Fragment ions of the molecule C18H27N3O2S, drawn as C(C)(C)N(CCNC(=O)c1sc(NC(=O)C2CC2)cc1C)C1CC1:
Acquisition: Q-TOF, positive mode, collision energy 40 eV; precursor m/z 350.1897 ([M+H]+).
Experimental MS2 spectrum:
[183.0593,100][C8H11N2OS+] [140.0169,65][C6H6NOS+] [251.0857,50][C12H15N2O2S+] [208.0431,17][C10H10NO2S+]
[185.0554,5] [253.0837,4] [223.0907,2][C11H15N2OS+]
